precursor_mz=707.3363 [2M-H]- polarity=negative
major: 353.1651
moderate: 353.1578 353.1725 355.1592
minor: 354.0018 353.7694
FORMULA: C16H26N4O3S
PRECURSOR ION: C32H51N8O6S2-
FRAGMENTS: 353.1651 C16H25N4O3S-
INSTRUMENT: Bruker timsTOF Pro 2
COLLISION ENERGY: 40 eV
CCS: 269.5
